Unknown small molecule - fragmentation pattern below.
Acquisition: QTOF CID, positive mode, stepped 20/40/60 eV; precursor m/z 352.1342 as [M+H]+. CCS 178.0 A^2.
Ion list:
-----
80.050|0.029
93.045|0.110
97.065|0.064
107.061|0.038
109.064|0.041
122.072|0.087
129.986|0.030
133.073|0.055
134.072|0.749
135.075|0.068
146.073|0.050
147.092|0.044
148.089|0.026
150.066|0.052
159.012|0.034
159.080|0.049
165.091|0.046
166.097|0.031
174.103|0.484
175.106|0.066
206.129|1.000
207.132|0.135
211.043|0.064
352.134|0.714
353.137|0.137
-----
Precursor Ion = C16H20ClFN5O+
Formula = C16H19ClFN5O
Smiles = c1(Cl)cnc(NCC2CC(OC)CN2c2cc(C)ncn2)c(F)c1
